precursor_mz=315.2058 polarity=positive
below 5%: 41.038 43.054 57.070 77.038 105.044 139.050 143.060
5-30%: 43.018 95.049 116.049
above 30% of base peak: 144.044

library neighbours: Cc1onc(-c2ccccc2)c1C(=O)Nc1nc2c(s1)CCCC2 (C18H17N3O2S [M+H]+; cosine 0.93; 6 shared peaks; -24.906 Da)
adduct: [M+H]+
candidate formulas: C14H26F4N2O (+1.3 ppm), C9H24F2N8O2 (-1.6 ppm), C12H23FN8O (+2.0 ppm), C19H26N2O2 (-2.9 ppm); 9 CHNOPSFCl formulas within 5 ppm
formula: C19H26N2O2
smiles: CCCCC(CC)CNC(=O)c1c(-c2ccccc2)noc1C
name: N-(2-ethylhexyl)-5-methyl-3-phenyl-1,2-oxazole-4-carboxamide
instrument: Orbitrap ID-X
collision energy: NCE 60
